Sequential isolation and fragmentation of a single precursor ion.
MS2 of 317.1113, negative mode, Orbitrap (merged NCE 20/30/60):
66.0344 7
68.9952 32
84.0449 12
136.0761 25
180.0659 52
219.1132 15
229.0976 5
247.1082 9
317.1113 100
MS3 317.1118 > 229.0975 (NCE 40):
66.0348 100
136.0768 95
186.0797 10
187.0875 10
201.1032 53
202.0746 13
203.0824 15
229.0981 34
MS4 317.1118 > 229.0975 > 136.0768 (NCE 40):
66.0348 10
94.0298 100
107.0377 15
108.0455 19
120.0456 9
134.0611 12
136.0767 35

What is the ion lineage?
C14H16F3N2O3- -(CH3F3O)-> C13H13N2O2- -(C5H3NO)-> C8H10NO-
ADDUCT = [M-H]-
FORMULA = C14H17F3N2O3
SMILES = CC(C)c1ccc(C(=O)N2CCOC(C(F)(F)F)C2)c(=O)[nH]1
